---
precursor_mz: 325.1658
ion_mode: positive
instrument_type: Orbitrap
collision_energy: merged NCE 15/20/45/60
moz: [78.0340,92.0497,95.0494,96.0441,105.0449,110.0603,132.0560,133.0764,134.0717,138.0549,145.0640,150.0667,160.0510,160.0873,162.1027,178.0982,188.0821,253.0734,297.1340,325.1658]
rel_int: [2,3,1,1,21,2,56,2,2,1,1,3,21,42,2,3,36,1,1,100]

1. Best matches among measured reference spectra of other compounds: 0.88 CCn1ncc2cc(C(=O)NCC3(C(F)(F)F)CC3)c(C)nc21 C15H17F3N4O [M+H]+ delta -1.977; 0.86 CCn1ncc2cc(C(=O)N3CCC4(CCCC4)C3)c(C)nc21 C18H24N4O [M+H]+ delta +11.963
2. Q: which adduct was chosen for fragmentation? [M+H]+
3. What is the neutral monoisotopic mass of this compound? 324.1586
4. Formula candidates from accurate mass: C18H20N4O2 (-0.3 ppm), C15H24ClF3N2 (+1.6 ppm), C11H17FN10O (+4.4 ppm); 18 CHNOPSFCl formulas within 5 ppm
5. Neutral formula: C18H20N4O2
6. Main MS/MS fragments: 188.0821 C10H10N3O+; 160.0873 C9H10N3+; 132.0560 C7H6N3+
7. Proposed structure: CCOc1cccc(NC(=O)c2cc3cnn(CC)c3nc2C)c1
